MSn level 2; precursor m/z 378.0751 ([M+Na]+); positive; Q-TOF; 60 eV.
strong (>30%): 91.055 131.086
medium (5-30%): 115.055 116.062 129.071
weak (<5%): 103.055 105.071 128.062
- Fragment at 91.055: C7H7+
- Can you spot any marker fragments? 91.055 = benzyl/tropylium
- Formula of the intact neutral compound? C17H16F3NO2S
- Note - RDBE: 9
- Which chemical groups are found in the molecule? sulfonamide, benzene ring, trifluoromethyl
- Structure, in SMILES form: O=S(=O)(NC(c1ccccc1)C1CC1)c1ccccc1C(F)(F)F
